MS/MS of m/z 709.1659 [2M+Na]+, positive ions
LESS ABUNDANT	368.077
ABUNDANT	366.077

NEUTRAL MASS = 343.0878
FORMULA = C18H17NO4S
FRAGMENTS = 366.077 C18H17NNaO4S+
SMILES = c1ccccc1OCCS(=O)(=O)Cc1coc(-c2ccccc2)n1
NAME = 4-[(2-phenoxyethanesulfonyl)methyl]-2-phenyl-1,3-oxazole
INSTRUMENT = Bruker timsTOF Pro 2
COLLISION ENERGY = 20/40/60 eV combined
CCS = 248.9
